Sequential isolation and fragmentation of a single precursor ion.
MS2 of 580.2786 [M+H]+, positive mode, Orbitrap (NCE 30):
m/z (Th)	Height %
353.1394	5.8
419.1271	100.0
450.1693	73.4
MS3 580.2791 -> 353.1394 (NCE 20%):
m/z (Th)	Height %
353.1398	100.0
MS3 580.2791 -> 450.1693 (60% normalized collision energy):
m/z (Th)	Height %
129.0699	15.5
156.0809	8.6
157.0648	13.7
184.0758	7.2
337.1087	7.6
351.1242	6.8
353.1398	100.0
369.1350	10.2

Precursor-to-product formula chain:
C30H39ClN7O3+ -(C8H22ClN3O2)-> C22H17N4O+
C30H39ClN7O3+ -(C6H14N2O)-> C24H25ClN5O2+
Question: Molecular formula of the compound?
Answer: C30H38ClN7O3
Question: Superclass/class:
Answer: Benzene and substituted derivatives
Question: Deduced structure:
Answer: CNC(=O)c1ccccc1Nc1nc(Nc2ccc3c(c2OC)CCCC(N2CCN(CCO)CC2)C3)ncc1Cl
